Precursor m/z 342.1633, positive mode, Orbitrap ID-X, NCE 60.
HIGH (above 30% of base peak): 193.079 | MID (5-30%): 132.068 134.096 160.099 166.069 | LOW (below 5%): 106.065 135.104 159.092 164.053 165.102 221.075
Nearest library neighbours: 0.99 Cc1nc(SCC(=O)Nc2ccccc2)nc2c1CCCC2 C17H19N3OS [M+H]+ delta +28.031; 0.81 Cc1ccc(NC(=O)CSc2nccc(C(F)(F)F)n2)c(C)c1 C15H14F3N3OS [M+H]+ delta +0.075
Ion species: [M+H]+
Neutral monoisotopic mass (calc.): 341.1562
Formulas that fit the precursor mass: C19H23N3OS (-0.5 ppm), C11H27N5O3S2 (+1.4 ppm), C13H26Cl2FN5 (+3.2 ppm), C14H23F4N3S (+3.3 ppm), C21H24ClNO (+4.0 ppm); 19 CHNOPSFCl formulas within 5 ppm
Identify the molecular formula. C19H23N3OS
Identify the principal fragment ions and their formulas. 193.079 C10H13N2S+; 166.069 C9H12NS+; 134.096 C9H12N+; 132.068 C8H8N2+
Identify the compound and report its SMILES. Cc1ccc(C)c(NC(=O)CSc2nc(C)c3c(n2)CCCC3)c1
